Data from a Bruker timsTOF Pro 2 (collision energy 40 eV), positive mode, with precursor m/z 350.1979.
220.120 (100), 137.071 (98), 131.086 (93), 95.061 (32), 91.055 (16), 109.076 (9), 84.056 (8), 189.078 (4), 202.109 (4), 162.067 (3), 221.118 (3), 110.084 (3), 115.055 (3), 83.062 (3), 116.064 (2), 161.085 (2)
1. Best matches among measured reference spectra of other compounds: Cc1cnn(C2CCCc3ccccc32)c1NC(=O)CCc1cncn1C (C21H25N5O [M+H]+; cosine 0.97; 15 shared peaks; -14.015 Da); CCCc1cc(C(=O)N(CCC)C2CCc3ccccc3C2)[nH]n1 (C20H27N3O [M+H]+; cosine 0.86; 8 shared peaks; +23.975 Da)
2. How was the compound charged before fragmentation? [M+H]+
3. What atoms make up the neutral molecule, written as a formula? C20H23N5O
4. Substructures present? amide, benzene ring, imidazole, pyrazole
5. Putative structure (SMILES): Cn1cncc1CCC(=O)Nc1ccnn1C1CCCc2ccccc21
6. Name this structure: 3-(1-methyl-1H-imidazol-5-yl)-N-[1-(1,2,3,4-tetrahydronaphthalen-1-yl)-1H-pyrazol-5-yl]propanamide
